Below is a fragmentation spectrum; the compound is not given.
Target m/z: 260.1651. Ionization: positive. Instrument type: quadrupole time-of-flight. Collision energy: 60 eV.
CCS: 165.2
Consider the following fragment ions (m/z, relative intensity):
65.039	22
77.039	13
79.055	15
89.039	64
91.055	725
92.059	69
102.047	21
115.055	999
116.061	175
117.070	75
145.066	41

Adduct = [M+H]+
Formula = C16H21NO2
Smiles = O=C(c1cccc(C2CC2)c1)N1CCC(CO)CC1
